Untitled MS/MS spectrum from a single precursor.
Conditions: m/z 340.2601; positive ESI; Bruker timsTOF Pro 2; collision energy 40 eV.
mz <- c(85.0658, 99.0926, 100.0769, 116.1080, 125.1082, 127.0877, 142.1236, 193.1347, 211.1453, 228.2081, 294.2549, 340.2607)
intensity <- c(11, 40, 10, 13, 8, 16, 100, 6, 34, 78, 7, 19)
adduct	[M+H]+
fragments	228.2081 C12H26N3O+; 211.1453 C11H19N2O2+; 142.1236 C8H16NO+; 127.0877 C6H11N2O+; 99.0926 C5H11N2+
diagnostic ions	100.0769 = methylene-morpholinium
formula	C18H33N3O3
groups	amide, alcohol, tertiary amine, piperazine, morpholine
smiles	CC(C)N1CCOC(CN2CCN(C(=O)C3(O)CCCC3)CC2)C1
